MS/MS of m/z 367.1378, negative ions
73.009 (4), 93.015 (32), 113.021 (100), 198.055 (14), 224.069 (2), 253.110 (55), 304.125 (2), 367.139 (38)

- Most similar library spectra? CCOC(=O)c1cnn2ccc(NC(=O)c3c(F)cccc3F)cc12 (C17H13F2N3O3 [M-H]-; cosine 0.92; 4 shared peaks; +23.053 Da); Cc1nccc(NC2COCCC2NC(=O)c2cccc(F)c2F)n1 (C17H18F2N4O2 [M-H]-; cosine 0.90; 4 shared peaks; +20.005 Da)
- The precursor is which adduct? [M-H]-
- Give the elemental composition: C20H18F2N4O
- Assign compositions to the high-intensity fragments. 253.110 C14H13N4O-, 198.055 C10H6N4O-, 113.021 C6H3F2-, 93.015 C6H2F-
- RDBE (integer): 13
- Canonical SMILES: O=C(Nc1ccc(-c2nnc3n2CCCCC3)cc1)c1cc(F)cc(F)c1
- Instrument: Bruker timsTOF Pro 2
- Which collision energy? 40 eV
- CCS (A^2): 196.7
